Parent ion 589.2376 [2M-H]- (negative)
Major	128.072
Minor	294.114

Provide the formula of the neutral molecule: C15H18FNO4. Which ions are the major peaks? 294.114 C15H17FNO4-, 128.072 C6H10NO2-. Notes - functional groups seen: carboxylic acid, amide, methoxy, benzene ring, aryl fluoride. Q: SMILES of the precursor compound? COc1ccc(CC(=O)NC2(C(=O)O)CCCC2)cc1F. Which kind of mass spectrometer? Bruker timsTOF Pro 2. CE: 60 eV. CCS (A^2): 233.2.
